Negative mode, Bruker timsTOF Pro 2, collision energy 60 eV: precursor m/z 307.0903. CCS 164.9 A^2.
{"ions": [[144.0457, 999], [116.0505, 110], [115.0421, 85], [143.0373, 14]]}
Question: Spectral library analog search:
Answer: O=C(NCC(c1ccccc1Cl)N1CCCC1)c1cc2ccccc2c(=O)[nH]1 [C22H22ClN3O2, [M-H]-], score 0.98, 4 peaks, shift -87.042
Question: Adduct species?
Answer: [M-H]-
Question: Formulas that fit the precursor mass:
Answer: C15H14F2N2O3 (+1.1 ppm), C10H15ClF2N6O (+3.8 ppm), C9H19ClF2N2O5 (+8.2 ppm); 56 CHNOPSFCl formulas within 10 ppm
Question: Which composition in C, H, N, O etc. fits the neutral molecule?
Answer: C15H14F2N2O3
Question: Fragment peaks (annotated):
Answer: 144.0457 C9H6NO-, 116.0505 C8H6N-
Question: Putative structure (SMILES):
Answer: O=C(c1cc2ccccc2c(=O)[nH]1)N1CC(F)(F)CC1CO
